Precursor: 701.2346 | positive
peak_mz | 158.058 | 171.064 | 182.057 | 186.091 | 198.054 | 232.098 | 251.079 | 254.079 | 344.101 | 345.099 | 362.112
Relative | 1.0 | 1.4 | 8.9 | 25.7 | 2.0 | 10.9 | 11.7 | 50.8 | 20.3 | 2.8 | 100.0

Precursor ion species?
[2M+Na]+
Suggest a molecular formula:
C18H17N3O4
Fragmentation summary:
362.112 C18H17N3NaO4+; 344.101 C18H15N3NaO3+; 186.091 C12H12NO+; 182.057 C10H9NNaO+
From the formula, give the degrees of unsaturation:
12
Tentative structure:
O=C(CCc1nc(-c2ccoc2)no1)N1CCCc2cccc(O)c21
MS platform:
Bruker timsTOF Pro 2
CE:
60 eV
CCS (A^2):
245.2
